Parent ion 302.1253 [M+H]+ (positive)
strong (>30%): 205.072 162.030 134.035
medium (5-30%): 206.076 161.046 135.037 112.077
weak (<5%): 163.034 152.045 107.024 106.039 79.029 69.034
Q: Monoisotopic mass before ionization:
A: 301.1175
Q: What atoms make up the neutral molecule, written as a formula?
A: C14H15N5O3
Q: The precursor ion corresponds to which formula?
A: C14H16N5O3+
Q: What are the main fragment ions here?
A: 205.072 C9H9N4O2+, 162.030 C7H4N3O2+, 161.046 C7H5N4O+, 134.035 C6H4N3O+, 112.077 C6H10NO+, 107.024 C5H3N2O+, 106.039 C5H4N3+
Q: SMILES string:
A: N1(C(=O)c2ccc3[nH]c(=O)[nH]c3n2)CCN(C(=O)C2CC2)C1
Q: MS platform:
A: Bruker timsTOF Pro 2
Q: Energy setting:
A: 40 eV
Q: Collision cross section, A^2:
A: 166.6
